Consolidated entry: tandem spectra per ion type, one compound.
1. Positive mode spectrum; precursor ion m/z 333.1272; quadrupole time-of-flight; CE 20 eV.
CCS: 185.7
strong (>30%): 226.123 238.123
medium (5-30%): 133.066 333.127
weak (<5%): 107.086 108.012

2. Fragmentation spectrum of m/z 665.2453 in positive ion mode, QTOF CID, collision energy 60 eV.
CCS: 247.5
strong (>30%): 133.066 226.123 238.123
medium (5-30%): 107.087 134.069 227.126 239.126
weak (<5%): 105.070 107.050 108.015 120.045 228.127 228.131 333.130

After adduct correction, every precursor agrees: 332.1199 from 333.1272 as [M+H]+; 332.1190 from 665.2453 as [2M+H]+.
1. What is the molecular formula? C17H20N2O3S
2. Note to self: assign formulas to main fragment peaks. from the [2M+H]+ precursor, 238.123 C16H16NO+, 226.123 C15H16NO+, 133.066 C9H9O+, 120.045 C7H6NO+, 107.087 C8H11+
3. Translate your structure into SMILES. c1c(C)cc(C)cc1C(=O)Nc1ccc(CNS(C)(=O)=O)cc1
4. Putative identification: N-[4-(methanesulfonamidomethyl)phenyl]-3,5-dimethylbenzamide
